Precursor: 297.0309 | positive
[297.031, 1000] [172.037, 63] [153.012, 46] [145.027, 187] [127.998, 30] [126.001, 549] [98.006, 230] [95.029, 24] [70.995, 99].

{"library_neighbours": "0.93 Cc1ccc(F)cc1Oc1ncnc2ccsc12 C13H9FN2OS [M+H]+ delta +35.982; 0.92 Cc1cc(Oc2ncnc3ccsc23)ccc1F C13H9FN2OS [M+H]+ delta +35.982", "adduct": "[M+H]+", "formula": "C13H7F3N2OS", "precursor_ion": "C13H8F3N2OS+", "fragments": "153.012 C6H5N2OS+; 145.027 C7H4F3+", "groups": "benzene ring; thiophene; pyrimidine; trifluoromethyl", "smiles": "FC(F)(F)c1cccc(Oc2ncnc3ccsc23)c1", "instrument": "Bruker timsTOF Pro 2", "collision_energy": "20/40/60 eV combined", "ccs": "163.2"}
